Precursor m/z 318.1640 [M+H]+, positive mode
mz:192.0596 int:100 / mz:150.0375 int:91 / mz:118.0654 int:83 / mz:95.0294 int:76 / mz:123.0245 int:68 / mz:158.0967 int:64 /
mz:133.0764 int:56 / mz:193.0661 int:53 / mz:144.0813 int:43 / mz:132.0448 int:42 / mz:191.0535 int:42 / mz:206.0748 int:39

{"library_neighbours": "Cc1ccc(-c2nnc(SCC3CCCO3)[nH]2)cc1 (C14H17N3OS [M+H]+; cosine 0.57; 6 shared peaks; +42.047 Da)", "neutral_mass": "317.1562", "candidate_formulas": "C17H23N3OS (+1.7 ppm), C14H21F2N3O3 (+5.1 ppm), C11H26Cl2FN5 (+5.7 ppm); 30 CHNOPSFCl formulas within 10 ppm", "formula": "C17H23N3OS", "smiles": "C=CCn1c(C)cc(-c2csc(NCC3CCCO3)n2)c1C", "instrument": "Bruker timsTOF Pro 2", "collision_energy": "60 eV", "ccs": "177.3"}
